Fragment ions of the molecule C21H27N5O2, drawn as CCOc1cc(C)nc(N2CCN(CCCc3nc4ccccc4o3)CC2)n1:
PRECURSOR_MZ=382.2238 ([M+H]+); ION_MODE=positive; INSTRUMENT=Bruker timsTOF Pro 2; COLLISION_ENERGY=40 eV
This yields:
152.082:100 160.077:61 178.098:16 180.114:35 203.119:7 206.129:4
